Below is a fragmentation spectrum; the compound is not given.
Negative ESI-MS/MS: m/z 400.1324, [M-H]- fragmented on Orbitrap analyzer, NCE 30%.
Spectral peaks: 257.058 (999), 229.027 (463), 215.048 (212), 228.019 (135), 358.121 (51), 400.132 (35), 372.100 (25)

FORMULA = C20H23N3O4S
SMILES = CCOc1ccc(NC(C)=O)cc1S(=O)(=O)NCCc1c[nH]c2ccccc12
